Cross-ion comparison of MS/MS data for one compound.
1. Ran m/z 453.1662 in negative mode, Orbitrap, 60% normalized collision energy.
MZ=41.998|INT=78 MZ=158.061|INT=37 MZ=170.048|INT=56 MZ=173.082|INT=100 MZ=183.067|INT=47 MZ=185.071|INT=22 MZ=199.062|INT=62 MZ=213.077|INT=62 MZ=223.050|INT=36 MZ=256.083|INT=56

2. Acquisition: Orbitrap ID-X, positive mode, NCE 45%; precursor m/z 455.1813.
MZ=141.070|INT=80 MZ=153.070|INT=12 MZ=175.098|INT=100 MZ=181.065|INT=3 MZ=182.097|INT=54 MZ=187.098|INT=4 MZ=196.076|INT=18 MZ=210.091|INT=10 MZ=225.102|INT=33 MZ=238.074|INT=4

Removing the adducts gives 454.1735 from 453.1662 as [M-H]-, 454.1740 from 455.1813 as [M+H]+.
1. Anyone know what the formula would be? C25H22N6O3
2. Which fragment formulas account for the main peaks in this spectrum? from the [M-H]- precursor, 256.083 C12H10N5O2-; 213.077 C11H9N4O-; 199.062 C10H7N4O-; 173.082 C9H9N4-; 41.998 CNO-
3. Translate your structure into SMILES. Cc1nc(-c2ccc(NC(=O)CN3C(=O)NC(C)(c4ccc5ccccc5c4)C3=O)cc2)n[nH]1
